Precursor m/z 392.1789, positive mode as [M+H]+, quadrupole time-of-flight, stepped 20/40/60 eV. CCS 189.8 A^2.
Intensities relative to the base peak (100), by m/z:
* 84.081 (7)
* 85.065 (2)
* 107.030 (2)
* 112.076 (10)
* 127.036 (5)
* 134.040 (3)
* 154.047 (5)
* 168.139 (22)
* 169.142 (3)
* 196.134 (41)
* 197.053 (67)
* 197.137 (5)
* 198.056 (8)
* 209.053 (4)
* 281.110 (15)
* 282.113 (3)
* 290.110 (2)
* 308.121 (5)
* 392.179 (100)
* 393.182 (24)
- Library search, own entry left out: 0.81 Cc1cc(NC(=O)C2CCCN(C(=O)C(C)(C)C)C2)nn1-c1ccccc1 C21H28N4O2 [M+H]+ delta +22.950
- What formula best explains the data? C20H23F2N3O3
- Assign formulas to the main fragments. 281.110 C14H15F2N2O2+; 197.053 C9H7F2N2O+; 168.139 C10H18NO+; 112.076 C6H10NO+; 84.081 C5H10N+
- Fragment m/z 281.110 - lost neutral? C6H9NO
- Diagnostic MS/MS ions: 84.081 = tetrahydropyridinium (piperidine type)
- State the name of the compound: N-[4-(2,6-difluorophenyl)-1,3-oxazol-2-yl]-1-(2,2-dimethylpropanoyl)piperidine-3-carboxamide
- Identify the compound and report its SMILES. CC(C)(C)C(=O)N1CCCC(C(=O)Nc2nc(-c3c(F)cccc3F)co2)C1
